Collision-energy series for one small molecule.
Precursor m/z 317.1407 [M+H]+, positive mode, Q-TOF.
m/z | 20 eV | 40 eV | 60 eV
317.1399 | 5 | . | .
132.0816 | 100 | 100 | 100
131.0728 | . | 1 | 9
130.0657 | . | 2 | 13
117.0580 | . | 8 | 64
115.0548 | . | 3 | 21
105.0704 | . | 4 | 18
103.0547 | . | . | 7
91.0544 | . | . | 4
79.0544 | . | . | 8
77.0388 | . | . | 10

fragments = 132.0816 C9H10N+, 130.0657 C9H8N+, 117.0580 C8H7N+, 115.0548 C9H7+, 105.0704 C8H9+, 77.0388 C6H5+
formula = C19H16N4O
name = 2-{2-[(2,3-dihydro-1H-indol-1-yl)methyl]-4-oxo-3,4-dihydroquinazolin-3-yl}acetonitrile
smiles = N#CCn1c(CN2CCc3ccccc32)nc2ccccc2c1=O
